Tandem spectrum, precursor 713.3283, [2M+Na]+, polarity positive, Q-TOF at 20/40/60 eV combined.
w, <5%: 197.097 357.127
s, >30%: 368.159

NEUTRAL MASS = 345.1689
FORMULA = C18H23N3O4
FRAGMENTS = 368.159 C18H23N3NaO4+
SMILES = c1ccc(CCC(=O)N2CCOC(C)C2c2nc(C)no2)c(OC)c1
